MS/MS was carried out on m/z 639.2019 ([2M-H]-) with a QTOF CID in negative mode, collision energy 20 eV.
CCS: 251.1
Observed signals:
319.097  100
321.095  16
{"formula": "C15H17ClN4O2"}
